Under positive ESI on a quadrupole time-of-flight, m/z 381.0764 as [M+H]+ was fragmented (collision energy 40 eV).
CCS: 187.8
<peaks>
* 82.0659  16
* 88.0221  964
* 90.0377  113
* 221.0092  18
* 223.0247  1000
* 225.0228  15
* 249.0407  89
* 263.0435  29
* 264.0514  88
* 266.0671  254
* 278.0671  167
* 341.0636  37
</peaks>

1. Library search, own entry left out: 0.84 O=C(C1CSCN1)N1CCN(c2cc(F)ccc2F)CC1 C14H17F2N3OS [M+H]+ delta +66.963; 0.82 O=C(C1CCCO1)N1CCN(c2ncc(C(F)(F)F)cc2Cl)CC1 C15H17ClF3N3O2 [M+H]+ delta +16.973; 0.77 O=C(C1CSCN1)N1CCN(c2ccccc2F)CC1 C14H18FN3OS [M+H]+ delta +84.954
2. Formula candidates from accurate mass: C12H19ClF2O9 (+1.5 ppm), C14H16ClF3N4OS (+1.5 ppm), C12H18FN4O5PS (-7.5 ppm); 186 CHNOPSFCl formulas within 10 ppm
3. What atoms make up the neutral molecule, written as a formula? C14H16ClF3N4OS
4. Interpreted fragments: 341.0636 C14H15ClFN4OS+, 278.0671 C11H12ClF3N3+, 266.0671 C10H12ClF3N3+, 264.0514 C10H10ClF3N3+, 249.0407 C10H9ClF3N2+, 223.0247 C8H7ClF3N2+, 90.0377 C3H8NS+, 88.0221 C3H6NS+
5. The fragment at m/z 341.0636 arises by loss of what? F2H2
6. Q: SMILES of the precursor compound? O=C(C1CSCN1)N1CCN(c2ncc(C(F)(F)F)cc2Cl)CC1
